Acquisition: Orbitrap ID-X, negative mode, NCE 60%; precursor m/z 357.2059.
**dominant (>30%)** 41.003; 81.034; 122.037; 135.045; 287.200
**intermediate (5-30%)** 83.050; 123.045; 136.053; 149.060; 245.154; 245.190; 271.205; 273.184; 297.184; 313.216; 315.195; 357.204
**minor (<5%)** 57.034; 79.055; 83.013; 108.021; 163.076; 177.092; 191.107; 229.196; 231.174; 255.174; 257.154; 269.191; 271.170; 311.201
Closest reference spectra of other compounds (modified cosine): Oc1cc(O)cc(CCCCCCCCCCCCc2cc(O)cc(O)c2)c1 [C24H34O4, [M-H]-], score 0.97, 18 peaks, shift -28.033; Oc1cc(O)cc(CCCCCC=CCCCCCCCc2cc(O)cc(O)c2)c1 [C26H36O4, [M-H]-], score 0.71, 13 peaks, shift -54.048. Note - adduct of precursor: [M-H]-. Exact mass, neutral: 358.2144. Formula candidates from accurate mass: C15H27FN6O3 (+0.9 ppm), C12H32Cl2N8 (+1.3 ppm), C12H28F2N6O4 (-2.3 ppm), C22H30O4 (-3.4 ppm); 17 CHNOPSFCl formulas within 5 ppm. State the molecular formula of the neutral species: C22H30O4. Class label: Benzenoids > Phenols > Benzenediols. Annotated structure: Oc1cc(O)cc(CCCCCCCCCCc2cc(O)cc(O)c2)c1. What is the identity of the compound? 5-(10-(3,5-Dihydroxyphenyl)decyl)benzene-1,3-diol.
